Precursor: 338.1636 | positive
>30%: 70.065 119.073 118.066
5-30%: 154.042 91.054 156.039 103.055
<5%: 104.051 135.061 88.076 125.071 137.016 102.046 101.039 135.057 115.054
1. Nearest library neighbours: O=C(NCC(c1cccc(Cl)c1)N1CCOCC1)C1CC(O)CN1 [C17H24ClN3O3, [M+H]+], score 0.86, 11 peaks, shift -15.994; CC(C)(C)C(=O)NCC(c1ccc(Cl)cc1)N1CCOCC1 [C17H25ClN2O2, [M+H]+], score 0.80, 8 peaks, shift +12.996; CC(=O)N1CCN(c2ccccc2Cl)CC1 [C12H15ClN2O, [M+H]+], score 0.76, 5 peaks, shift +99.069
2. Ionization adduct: [M+H]+
3. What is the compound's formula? C17H24ClN3O2
4. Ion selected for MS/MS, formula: C17H25ClN3O2+
5. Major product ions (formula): 119.073 C8H9N+, 118.066 C8H8N+, 70.065 C4H8N+
6. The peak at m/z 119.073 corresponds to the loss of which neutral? C9H16ClN2O2
7. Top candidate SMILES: O=C(NCC(c1cccc(Cl)c1)N1CCOCC1)C1CCCN1
8. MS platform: Bruker timsTOF Pro 2
9. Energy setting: 60 eV
10. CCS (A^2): 180.5
